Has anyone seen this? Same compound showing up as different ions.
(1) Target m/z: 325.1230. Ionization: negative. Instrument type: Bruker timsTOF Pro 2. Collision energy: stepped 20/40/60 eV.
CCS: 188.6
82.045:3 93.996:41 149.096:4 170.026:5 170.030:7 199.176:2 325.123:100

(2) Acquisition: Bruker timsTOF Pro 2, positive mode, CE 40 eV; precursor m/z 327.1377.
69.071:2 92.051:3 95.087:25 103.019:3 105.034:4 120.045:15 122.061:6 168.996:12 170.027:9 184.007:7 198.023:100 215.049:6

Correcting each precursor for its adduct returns 326.1303 from 325.1230 as [M-H]-; 326.1304 from 327.1377 as [M+H]+.
{"formula": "C15H22N2O4S", "fragments": "from the [M-H]- precursor, 170.030 C7H8NO2S-; 93.996 CH4NO2S-", "smiles": "C1(NC(=O)c2cccc(S(=O)(=O)NC)c2)CCOC(C)(C)C1", "name": "N-(2,2-dimethyloxan-4-yl)-3-(methylsulfamoyl)benzamide"}
